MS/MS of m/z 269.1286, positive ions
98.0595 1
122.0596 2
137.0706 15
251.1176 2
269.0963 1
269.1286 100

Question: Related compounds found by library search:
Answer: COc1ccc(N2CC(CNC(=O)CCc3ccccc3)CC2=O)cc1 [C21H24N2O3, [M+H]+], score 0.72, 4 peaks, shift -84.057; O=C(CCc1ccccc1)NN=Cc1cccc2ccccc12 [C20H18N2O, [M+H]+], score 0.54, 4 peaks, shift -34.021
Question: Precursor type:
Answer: [M+H]+
Question: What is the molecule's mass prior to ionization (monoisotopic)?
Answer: 268.1212
Question: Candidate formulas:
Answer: C8H18ClFN6O (-0.5 ppm), C16H16N2O2 (+0.5 ppm), C9H16N8S (-2.0 ppm); 10 CHNOPSFCl formulas within 5 ppm
Question: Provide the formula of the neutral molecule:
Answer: C16H16N2O2
Question: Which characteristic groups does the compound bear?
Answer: amide, alcohol, benzene ring, pyridine
Question: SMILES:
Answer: Cc1ccc(C(=O)NC2c3ccccc3CC2O)cn1
Question: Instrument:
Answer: Orbitrap ID-X
Question: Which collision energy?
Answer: NCE 20
